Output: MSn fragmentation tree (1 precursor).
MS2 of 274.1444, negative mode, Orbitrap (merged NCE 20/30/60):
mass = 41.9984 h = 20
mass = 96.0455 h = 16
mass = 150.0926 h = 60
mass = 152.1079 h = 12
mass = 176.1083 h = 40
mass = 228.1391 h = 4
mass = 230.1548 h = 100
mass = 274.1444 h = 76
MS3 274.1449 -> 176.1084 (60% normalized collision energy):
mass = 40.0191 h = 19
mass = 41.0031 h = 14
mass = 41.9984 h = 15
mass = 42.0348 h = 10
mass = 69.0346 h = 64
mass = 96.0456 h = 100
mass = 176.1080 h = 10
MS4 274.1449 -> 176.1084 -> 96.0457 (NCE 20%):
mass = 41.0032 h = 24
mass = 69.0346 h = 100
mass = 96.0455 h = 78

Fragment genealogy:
C16H20NO3- -(C5H6O2)-> C11H14NO- -(C6H8)-> C5H6NO-
- Note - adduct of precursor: [M-H]-
- Anyone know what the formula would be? C16H21NO3
- Give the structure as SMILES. O=C(NC1C=CCC(C(=O)O)C1)C1CC2C=CC1CC2
